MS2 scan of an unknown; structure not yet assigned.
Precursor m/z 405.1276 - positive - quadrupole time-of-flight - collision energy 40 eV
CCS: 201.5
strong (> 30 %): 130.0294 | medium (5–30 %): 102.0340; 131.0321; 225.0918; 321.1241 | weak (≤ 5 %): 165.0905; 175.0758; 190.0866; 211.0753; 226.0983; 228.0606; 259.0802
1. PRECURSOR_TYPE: [M+H]+
2. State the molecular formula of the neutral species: C23H20N2O3S
3. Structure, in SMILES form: COc1cc2c(cc1OC)C(c1cccs1)N(C(=O)c1ccc(C#N)cc1)CC2
